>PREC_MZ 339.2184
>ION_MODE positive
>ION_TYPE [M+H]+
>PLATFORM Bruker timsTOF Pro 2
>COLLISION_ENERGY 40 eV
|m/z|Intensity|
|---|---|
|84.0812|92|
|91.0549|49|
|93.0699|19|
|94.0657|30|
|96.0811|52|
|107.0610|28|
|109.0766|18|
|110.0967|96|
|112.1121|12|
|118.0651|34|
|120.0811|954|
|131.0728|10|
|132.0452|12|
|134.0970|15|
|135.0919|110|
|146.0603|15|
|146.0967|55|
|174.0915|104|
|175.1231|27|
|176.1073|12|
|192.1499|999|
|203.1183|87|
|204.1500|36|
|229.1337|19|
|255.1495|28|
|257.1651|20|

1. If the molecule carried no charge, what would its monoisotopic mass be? 338.2107
2. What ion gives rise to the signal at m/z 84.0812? C5H10N+
3. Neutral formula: C20H26N4O
4. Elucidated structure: Cc1ccc(N2CCC(N3CCC(c4c[nH]nc4C)CC3)C2=O)cc1
5. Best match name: 3-[4-(3-methyl-1H-pyrazol-4-yl)piperidin-1-yl]-1-(4-methylphenyl)pyrrolidin-2-one
